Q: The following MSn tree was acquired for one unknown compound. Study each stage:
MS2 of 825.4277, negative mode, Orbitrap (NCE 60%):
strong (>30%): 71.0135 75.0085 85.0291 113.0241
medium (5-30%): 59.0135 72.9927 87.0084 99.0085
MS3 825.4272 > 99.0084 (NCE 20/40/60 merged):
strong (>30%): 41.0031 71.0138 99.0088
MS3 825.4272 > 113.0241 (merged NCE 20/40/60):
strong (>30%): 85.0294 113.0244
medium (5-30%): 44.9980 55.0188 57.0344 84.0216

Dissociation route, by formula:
C42H65O16- -(C38H62O13)-> C4H3O3-
C42H65O16- -(C37H60O13)-> C5H5O3-
Adduct: [M-H]-
Formula: C42H66O16
Class: Terpene glycosides
Smiles: CC1(C)CCC2(C(=O)OC3OC(CO)C(O)C(O)C3O)CCC3(C)C(=CCC4C5(C)CCC(OC6OC(C(=O)O)C(O)C(O)C6O)C(CO)(CO)C5CCC43C)C2C1
